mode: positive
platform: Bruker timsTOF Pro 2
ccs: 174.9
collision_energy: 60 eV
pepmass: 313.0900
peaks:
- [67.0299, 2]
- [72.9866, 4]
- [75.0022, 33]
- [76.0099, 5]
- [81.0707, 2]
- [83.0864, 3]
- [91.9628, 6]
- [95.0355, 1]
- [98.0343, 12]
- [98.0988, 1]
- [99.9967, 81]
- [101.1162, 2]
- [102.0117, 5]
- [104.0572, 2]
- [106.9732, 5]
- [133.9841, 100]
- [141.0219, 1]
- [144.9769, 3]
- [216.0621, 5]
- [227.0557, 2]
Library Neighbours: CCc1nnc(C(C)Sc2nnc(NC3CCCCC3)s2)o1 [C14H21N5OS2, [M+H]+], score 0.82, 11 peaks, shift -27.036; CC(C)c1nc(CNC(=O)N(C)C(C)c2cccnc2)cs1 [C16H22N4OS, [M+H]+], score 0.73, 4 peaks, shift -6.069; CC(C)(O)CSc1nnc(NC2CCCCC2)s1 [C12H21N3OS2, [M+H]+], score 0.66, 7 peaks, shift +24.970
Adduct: [M+H]+
Candidate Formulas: C11H16N6OS2 (+0.1 ppm), C15H15ClF2N2O (-4.4 ppm), C10H12F4N4O3 (-5.9 ppm); 64 CHNOPSFCl formulas within 10 ppm
Formula: C11H16N6OS2
Fragments: 216.0621 C8H14N3S2+; 133.9841 C2H4N3S2+; 102.0117 C2H4N3S+; 99.9967 C2H2N3S+; 98.0343 C3H4N3O+; 83.0864 C6H11+
Groups: thioether
Smiles: Nc1nnc(CSc2nnc(NC3CCCCC3)s2)o1
